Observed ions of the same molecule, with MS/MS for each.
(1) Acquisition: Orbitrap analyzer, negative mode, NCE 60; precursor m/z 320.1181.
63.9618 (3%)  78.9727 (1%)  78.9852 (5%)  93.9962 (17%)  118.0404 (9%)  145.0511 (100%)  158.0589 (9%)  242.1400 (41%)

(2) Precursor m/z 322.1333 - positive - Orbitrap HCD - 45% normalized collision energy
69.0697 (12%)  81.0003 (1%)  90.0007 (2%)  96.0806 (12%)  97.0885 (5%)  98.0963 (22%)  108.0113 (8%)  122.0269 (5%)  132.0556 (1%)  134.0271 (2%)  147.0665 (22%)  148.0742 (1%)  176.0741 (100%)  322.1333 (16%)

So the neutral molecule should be 321.1254 from 320.1181 as [M-H]-, 321.1260 from 322.1333 as [M+H]+.
- MolecularFormula: C14H19N5O2S
- Main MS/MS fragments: from the [M-H]- precursor, 242.1400 C13H16N5-, 158.0589 C8H6N4-, 145.0511 C7H5N4-, 93.9962 CH4NO2S-, 78.9852 CH3O2S-
- Any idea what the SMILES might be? CS(=O)(=O)N1CCC(CNc2ncnc3cnccc23)CC1
